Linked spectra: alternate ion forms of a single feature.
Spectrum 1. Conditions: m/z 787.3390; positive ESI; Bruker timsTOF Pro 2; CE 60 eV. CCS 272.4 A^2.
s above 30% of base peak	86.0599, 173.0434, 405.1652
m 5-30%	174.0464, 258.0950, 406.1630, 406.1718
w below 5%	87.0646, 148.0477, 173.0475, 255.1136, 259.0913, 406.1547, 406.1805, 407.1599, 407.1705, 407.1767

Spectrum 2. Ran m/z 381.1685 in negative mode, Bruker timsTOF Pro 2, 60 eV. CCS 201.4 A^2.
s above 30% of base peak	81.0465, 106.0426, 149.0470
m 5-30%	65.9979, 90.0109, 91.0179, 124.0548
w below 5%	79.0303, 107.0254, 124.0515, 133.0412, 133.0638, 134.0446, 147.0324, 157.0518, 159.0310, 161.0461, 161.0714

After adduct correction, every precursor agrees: 382.1749 from 787.3390 as [2M+Na]+, 382.1758 from 381.1685 as [M-H]-.
1. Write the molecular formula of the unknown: C19H22N6O3
2. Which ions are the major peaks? from the [M-H]- precursor, 161.0714 C9H9N2O-, 149.0470 C6H5N4O-, 106.0426 C5H4N3-, 81.0465 C4H5N2-, 65.9979 C3NO-
3. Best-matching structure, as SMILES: CCc1cccc(NC(=O)N2CCOCC2c2noc(-c3cnn(C)c3)n2)c1
